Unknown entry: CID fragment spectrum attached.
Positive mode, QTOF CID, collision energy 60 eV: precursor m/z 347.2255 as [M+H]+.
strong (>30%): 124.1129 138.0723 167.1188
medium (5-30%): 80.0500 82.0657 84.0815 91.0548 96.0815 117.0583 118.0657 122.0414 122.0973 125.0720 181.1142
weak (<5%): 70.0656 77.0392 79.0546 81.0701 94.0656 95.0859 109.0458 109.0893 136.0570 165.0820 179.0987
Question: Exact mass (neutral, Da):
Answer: 346.2169
Question: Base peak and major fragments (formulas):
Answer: 167.1188 C9H15N2O+, 138.0723 C8H9FN+, 125.0720 C6H9N2O+, 124.1129 C8H14N+, 96.0815 C6H10N+, 91.0548 C7H7+, 84.0815 C5H10N+, 82.0657 C5H8N+
Question: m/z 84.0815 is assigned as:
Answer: C5H10N+
Question: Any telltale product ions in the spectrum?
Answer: 84.0815 = tetrahydropyridinium (piperidine type)
Question: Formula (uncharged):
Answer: C19H27FN4O
Question: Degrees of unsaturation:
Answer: 8
Question: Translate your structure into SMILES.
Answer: O=C(NC1CCN(C2CC2)CC1)N1CCN(c2ccccc2F)CC1
Question: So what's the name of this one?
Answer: N-(1-cyclopropylpiperidin-4-yl)-4-(2-fluorophenyl)piperazine-1-carboxamide
